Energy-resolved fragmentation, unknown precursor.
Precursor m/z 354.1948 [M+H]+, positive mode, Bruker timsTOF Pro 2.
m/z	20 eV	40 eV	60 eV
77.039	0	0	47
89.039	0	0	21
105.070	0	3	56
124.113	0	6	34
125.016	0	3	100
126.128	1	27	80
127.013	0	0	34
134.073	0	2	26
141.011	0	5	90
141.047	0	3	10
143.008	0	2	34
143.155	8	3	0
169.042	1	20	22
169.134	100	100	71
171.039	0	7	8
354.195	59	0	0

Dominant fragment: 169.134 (C9H17N2O+) at low energy, 125.016 (C7H6Cl+) at high energy.
1. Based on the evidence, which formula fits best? C18H28ClN3O2
2. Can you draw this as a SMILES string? CCOc1cc(Cl)ccc1CNC(=O)NCC1CCCCN(C)C1
